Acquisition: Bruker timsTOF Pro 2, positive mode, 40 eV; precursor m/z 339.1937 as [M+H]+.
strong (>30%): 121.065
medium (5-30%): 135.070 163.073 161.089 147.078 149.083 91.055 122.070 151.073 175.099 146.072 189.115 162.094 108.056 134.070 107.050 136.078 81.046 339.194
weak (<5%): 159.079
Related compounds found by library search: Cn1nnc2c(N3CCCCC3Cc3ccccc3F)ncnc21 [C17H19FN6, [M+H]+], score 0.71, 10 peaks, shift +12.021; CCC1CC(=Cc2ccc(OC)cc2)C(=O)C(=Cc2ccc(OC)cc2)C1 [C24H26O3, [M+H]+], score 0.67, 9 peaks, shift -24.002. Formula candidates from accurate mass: C10H24ClFN10 (+1.9 ppm), C18H22N6O (+2.7 ppm), C14H30N2O5S (-3.3 ppm), C16H32FO2PS (+5.8 ppm), C19H27FO4 (-8.6 ppm); 35 CHNOPSFCl formulas within 10 ppm. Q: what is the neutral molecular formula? C18H22N6O. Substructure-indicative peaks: 121.065 = methoxybenzyl, 107.050 = hydroxybenzyl, 91.055 = benzyl/tropylium. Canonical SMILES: COc1ccc(CC2CCCCN2c2ncnc3c2nnn3C)cc1.
